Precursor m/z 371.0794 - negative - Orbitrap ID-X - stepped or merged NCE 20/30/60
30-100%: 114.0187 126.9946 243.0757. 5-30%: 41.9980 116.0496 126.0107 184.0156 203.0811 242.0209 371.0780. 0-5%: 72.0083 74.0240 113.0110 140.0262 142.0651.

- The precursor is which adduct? [M-H]-
- Neutral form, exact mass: 372.0877
- Precursor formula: C19H16ClN2O4-
- What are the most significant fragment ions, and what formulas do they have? 243.0757 C13H11N2O3-, 242.0209 C10H9ClNO4-, 203.0811 C11H11N2O2-, 184.0156 C8H7ClNO2-, 126.9946 C6H4ClO-, 116.0496 C8H6N-, 114.0187 C4H4NO3-, 41.9980 CNO-
- The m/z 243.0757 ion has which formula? C13H11N2O3-
- Determine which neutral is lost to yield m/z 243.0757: C6H5ClO
- Signature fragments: 74.0240 = glycinate, 41.9980 = cyanate
- Elemental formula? C19H17ClN2O4
- Ring/double-bond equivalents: 12
- Assigned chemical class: Organic acids and derivatives > Carboxylic acids and derivatives > Amino acids, peptides, and analogues
- What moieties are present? carboxylic acid; amide; benzene ring; indole; aryl chloride
- Give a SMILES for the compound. O=C(COc1ccc(Cl)cc1)NC(Cc1c[nH]c2ccccc12)C(=O)O
